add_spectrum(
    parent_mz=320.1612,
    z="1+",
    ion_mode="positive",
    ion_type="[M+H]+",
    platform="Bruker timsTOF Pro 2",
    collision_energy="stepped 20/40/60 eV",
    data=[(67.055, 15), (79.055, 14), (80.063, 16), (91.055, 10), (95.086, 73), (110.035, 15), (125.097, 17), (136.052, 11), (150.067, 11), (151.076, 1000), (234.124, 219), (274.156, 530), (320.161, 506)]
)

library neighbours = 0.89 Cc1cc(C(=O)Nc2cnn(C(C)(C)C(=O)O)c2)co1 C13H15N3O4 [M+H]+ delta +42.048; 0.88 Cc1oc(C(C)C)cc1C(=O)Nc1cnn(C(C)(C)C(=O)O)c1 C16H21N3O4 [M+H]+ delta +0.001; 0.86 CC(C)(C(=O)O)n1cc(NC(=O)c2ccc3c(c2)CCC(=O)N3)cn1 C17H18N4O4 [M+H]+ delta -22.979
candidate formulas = C11H24F3N3O2S (-0.7 ppm), C16H21N3O4 (+2.2 ppm), C10H23F2N3O6 (-4.9 ppm), C16H21F4NO (-6.3 ppm); 31 CHNOPSFCl formulas within 10 ppm
formula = C16H21N3O4
fragments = 274.156 C15H20N3O2+, 234.124 C12H16N3O2+, 151.076 C9H11O2+, 95.086 C7H11+
smiles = CCc1cc(C(=O)Nc2cnn(C(C)(C)C(=O)O)c2)oc1CC
